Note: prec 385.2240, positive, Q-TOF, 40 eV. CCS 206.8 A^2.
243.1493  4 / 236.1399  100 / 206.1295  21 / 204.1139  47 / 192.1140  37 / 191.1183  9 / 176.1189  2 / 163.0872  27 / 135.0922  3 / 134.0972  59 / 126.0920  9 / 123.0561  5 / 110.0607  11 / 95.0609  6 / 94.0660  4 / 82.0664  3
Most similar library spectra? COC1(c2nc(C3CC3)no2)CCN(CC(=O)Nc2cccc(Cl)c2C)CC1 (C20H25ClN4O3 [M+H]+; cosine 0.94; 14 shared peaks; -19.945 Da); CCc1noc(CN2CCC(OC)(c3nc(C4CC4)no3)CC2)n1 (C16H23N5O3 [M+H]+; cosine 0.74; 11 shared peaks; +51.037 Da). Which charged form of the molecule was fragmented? [M+H]+. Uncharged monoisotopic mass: 384.2161. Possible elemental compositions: C18H37FO3S2 (-0.2 ppm), C21H28N4O3 (+1.5 ppm), C15H29N8O2P (+4.2 ppm), C19H25FN8 (-4.9 ppm); 58 CHNOPSFCl formulas within 10 ppm. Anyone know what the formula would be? C21H28N4O3. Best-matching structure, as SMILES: CCc1cccc(NC(=O)CN2CCC(OC)(c3nc(C4CC4)no3)CC2)c1. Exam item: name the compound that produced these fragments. 2-[4-(3-cyclopropyl-1,2,4-oxadiazol-5-yl)-4-methoxypiperidin-1-yl]-N-(3-ethylphenyl)acetamide.
